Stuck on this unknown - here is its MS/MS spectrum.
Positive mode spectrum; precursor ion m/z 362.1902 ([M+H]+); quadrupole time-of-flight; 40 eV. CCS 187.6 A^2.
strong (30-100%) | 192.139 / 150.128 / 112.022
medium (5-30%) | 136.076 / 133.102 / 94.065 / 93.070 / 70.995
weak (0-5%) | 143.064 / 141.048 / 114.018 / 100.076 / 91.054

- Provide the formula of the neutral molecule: C19H27N3O2S
- Structure, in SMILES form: CC(=O)NC12CC3CC(C1)CC(C(=O)N(C)Cc1csc(C)n1)(C3)C2
